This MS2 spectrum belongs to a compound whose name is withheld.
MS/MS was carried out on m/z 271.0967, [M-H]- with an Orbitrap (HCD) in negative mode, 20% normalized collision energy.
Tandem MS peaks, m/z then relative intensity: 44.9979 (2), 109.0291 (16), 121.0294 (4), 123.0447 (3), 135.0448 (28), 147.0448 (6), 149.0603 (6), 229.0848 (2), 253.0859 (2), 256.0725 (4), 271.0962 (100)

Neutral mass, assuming [M-H]-: 271.0967 + 1.0073 = 272.1040 Da.
At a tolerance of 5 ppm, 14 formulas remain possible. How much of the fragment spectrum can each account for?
C11H17ClN4O2 -0.1 ppm, 100%
C10H17N4O3P +0.5 ppm, 100%
C16H16O4 -3.2 ppm, 97%
Equal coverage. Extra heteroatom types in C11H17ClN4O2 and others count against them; C16H16O4 stands (-3.2 ppm, RDBE 9).
Fragment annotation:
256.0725 C15H12O4-, loss of a methyl radical (CH3)
149.0603 C9H9O2-, loss of C7H6O2
147.0448 C9H7O2-, loss of C7H8O2
135.0448 C8H7O2-, loss of C8H8O2
123.0447 C7H7O2-, loss of C9H8O2
121.0294 C7H5O2-, loss of C9H10O2
109.0291 C6H5O2-, loss of C10H10O2
Fragment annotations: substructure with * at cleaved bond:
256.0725 *Oc1ccc(C2COc3cc(O)ccc3C2)c(O)c1
149.0603 *C1COc2cc(O)ccc2C1
147.0448 *C1COc2cc(O)ccc2C1
123.0447 *c1ccc(OC)cc1O
Anyone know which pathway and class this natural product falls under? Shikimates and Phenylpropanoids > Isoflavonoids > Isoflavanones
Biological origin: Glycyrrhiza uralensis, Wisteria brachybotrys, Lotus japonicus and 13 more
Identification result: (-)-Vestitol (C16H16O4) with SMILES C1c2ccc(O)cc2OCC1c1ccc(OC)cc1O.
